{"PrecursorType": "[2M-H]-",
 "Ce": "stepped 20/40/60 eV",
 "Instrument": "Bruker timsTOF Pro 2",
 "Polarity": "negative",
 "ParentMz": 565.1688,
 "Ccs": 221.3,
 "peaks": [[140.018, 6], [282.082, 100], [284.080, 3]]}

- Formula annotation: C13H17NO4S
- Identify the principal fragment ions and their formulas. 282.082 C13H16NO4S-; 140.018 C6H6NOS-
- What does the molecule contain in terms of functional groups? carboxylic acid; amide; thiophene
- What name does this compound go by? 4-{[(5-methylthiophen-2-yl)formamido]methyl}oxane-4-carboxylic acid
- Which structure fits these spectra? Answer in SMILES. Cc1ccc(C(=O)NCC2(C(=O)O)CCOCC2)s1
